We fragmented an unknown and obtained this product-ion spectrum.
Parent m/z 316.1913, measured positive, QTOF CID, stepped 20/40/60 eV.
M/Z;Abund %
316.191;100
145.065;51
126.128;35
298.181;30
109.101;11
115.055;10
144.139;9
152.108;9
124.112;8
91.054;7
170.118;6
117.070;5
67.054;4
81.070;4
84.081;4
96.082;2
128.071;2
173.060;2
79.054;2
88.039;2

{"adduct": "[M+H]+", "formula": "C19H25NO3", "smiles": "Cc1ccc2c(CC(=O)N3CCC(O)CC(C)(C)C3)coc2c1", "name": "1-(5-hydroxy-3,3-dimethylazepan-1-yl)-2-(6-methyl-1-benzofuran-3-yl)ethan-1-one"}
